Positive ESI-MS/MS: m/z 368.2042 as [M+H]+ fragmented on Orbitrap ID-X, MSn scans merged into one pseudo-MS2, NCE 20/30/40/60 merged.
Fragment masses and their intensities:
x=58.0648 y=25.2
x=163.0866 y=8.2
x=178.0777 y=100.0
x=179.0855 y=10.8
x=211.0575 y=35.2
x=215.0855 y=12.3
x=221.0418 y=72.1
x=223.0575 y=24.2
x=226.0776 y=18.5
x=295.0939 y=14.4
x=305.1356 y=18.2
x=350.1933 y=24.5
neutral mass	367.1970
fragments	350.1933 C23H28NS+, 305.1356 C21H21S+, 223.0575 C15H11S+, 221.0418 C15H9S+, 215.0855 C17H11+, 211.0575 C14H11S+, 178.0777 C14H10+, 58.0648 C3H8N+
neutral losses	H2O (water) to 350.1933
formula	C23H29NOS
rdbe	10
groups	alcohol; tertiary amine; thioether; benzene ring
smiles	C1Sc2ccccc2C(O)(C2CCCCC2CN(C)C)c2ccccc21
